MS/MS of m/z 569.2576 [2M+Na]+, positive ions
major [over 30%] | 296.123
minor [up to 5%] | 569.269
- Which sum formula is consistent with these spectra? C12H15N7O
- Instrument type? Bruker timsTOF Pro 2
- CE: 20 eV
- Collision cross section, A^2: 231.6
